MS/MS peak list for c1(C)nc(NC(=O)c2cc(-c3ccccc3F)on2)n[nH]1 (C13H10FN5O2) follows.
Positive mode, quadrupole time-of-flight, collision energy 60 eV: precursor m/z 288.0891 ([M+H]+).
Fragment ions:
mz,intensity
69.0091,7
75.0238,8
82.0408,23
83.0276,10
84.0202,5
95.0299,43
107.0299,49
108.0280,10
123.0247,55
125.0464,100
132.0375,7
134.0405,41
